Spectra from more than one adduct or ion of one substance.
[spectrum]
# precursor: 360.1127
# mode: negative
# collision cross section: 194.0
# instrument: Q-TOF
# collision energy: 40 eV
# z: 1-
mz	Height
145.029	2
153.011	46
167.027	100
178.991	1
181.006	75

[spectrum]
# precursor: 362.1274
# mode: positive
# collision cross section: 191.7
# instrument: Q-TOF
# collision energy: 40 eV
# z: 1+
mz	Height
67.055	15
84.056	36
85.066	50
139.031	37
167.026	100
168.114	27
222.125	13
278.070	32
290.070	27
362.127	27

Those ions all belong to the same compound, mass 361.1200 from 360.1127 as [M-H]-, 361.1201 from 362.1274 as [M+H]+.
- Best-fit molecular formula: C18H20ClN3O3
- Fragmentation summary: from the [M-H]- precursor, 181.006 C9H6ClO2-, 167.027 C9H8ClO-, 153.011 C8H6ClO-
- Annotated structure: O=C(Nc1cnn(CC2CCCO2)c1)C1COc2ccc(Cl)cc2C1
